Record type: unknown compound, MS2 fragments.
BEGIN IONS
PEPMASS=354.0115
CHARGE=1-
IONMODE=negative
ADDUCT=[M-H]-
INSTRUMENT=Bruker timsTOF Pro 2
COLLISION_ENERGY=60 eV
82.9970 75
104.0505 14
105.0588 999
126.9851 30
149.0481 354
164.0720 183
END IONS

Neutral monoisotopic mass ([M-H]-): 354.0115 + 1.0073 = 355.0188 Da
The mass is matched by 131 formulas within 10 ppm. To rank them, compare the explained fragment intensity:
C13H13Cl2F2NO4 -0.5 ppm, 100%
C10H9F4N5OS2 +0.9 ppm, 100%
C14H13NO6S2 +1.0 ppm, 100%
C15H9N5O2S2 -2.8 ppm, 100%
Equally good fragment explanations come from C14H13NO6S2 and C15H9N5O2S2. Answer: C14H13NO6S2, with +1.0 ppm error and RDBE 9.
Explained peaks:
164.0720 C9H10NO2-, loss of C5H2O4S2
149.0481 C8H7NO2-, loss of C6H5O4S2
105.0588 C7H7N-, loss of C7H5O6S2
82.9970 C4H3S-, loss of C10H9NO6S
Possible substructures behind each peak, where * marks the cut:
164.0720 *Nc1cc(C(=O)OC)ccc1C
105.0588 *Nc1cc(*)ccc1C
82.9970 *c1csc(*)c1
Everything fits COC(=O)c1ccc(C)c(NS(=O)(=O)c2cc(C(=O)O)cs2)c1, a C14H13NO6S2 molecule.
